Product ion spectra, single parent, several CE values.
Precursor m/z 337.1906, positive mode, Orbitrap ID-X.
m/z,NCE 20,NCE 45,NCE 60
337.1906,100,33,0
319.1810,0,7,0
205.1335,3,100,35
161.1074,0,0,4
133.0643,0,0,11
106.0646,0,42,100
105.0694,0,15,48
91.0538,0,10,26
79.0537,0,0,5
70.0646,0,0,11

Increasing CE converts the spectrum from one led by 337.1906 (C21H25N2O2+) to one led by 106.0646 (C7H8N+).
1. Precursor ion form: [M+H]+
2. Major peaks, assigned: 205.1335 C12H17N2O+; 133.0643 C9H9O+; 106.0646 C7H8N+; 105.0694 C8H9+; 91.0538 C7H7+; 70.0646 C4H8N+
3. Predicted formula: C21H24N2O2
4. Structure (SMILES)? C(Cc1ccccc1)C(=O)Nc1ccc(N2CCCCC2=O)c(C)c1
